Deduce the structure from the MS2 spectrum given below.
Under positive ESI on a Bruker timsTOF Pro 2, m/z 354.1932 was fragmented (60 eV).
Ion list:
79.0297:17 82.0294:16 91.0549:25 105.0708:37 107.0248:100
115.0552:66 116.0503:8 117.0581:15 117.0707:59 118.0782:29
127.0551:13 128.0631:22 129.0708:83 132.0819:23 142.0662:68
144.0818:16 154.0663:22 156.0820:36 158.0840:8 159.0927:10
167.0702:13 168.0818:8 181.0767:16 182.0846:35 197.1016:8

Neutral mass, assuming [M+H]+: 354.1932 - 1.0073 = 353.1859 Da.
34 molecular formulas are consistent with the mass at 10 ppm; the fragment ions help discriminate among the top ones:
C16H24FN5O3 -1.1 ppm, 93%
C19H23N5O2 +2.1 ppm, 99%
C16H27N5O2S -7.4 ppm, 96%
best_formula=C19H23N5O2 ppm_error=+2.1 rdbe=11
Reading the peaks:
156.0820 C11H10N+, loss of C8H14N4O2
142.0662 C10H8N+, loss of C9H16N4O2
129.0708 C10H9+, loss of C9H15N5O2
118.0782 C9H10+, loss of C10H14N5O2
117.0707 C9H9+, loss of C10H15N5O2
115.0552 C9H7+, loss of C10H17N5O2
105.0708 C8H9+, loss of C11H15N5O2
For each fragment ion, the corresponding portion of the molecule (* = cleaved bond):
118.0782 *CC(*)c1cccc(C)c1
117.0707 *CC(*)c1cccc(C)c1
115.0552 *CC(*)c1cccc(C)c1
105.0708 *C(*)c1cccc(C)c1
Hence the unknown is Cc1cccc(C(CNc2ncnc3onc(C)c23)N2CCOCC2)c1, corresponding to C19H23N5O2.
